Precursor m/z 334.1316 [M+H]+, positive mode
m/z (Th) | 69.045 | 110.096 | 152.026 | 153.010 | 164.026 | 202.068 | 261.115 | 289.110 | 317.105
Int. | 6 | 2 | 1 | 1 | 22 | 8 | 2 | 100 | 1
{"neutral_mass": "333.1244", "candidate_formulas": "C17H20ClN3O2 (-0.2 ppm), C10H20ClN9S (-2.3 ppm), C12H20ClF4N3O (+3.7 ppm); 25 CHNOPSFCl formulas within 5 ppm", "formula": "C17H20ClN3O2", "fragments": "289.110 C16H18ClN2O+; 164.026 C9H7ClN+; 69.045 C3H5N2+", "neutral_losses": "CH3NO (formamide (or NH3 + CO)) to 289.110", "smiles": "N(C(=O)Cn1ccc2ccc(Cl)cc21)C1(C(N)=O)CCCCC1", "instrument": "Orbitrap ID-X", "collision_energy": "NCE 20"}
